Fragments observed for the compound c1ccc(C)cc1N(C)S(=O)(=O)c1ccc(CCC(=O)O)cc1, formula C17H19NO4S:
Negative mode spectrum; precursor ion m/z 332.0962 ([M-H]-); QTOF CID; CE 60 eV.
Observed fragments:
ProductMz: 63.9629 76.0324 103.0560 119.0506 120.0827 139.9942 167.0178
abundance: 4 31 100 35 60 42 65
ann: [O2S-] [C6H4-] [C8H7-] [C8H7O-] [C8H10N-] [C6H4O2S-] [C8H7O2S-]
Ion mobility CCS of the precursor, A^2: 173.0
